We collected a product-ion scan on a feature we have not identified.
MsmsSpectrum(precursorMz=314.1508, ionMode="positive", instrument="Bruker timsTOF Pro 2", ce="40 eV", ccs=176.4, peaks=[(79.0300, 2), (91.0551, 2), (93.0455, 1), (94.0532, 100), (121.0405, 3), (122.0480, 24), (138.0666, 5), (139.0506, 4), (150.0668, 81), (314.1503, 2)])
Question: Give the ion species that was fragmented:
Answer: [M+H]+
Question: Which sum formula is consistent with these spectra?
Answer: C17H19N3O3
Question: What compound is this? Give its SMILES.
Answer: CCC(CNC(=O)c1cnnc(C)c1)(C(=O)O)c1ccccc1
